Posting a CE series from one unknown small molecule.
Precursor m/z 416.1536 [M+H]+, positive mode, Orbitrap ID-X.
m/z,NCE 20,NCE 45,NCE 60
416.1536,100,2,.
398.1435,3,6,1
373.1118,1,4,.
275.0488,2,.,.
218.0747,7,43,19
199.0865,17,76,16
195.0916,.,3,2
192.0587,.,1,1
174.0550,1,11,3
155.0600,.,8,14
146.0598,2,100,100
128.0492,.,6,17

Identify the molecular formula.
C23H21N5OS
Connectivity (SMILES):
Cc1csc(-c2ccc(N3CCN(C(=O)c4ccc5ccccc5n4)CC3)nc2)n1
So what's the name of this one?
2-{4-[5-(4-METHYL-1,3-THIAZOL-2-YL)PYRIDIN-2-YL]PIPERAZINE-1-CARBONYL}QUINOLINE
